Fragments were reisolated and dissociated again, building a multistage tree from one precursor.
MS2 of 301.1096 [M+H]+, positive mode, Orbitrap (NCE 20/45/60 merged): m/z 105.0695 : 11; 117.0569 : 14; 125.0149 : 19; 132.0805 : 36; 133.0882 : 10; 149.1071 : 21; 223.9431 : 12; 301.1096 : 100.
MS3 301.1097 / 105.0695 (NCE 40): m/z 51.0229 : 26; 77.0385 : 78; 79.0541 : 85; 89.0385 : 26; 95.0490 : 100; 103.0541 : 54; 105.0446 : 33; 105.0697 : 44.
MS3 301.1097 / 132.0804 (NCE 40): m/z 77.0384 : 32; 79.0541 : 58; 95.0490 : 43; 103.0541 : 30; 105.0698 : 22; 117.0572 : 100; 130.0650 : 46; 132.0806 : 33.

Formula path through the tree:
C17H18ClN2O+, minus C8H8ClNO gives C9H10N+
What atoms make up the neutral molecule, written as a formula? C17H17ClN2O
Write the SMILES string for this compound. O=C(Cc1ccc(Cl)cc1)NCc1cncc(C2CC2)c1
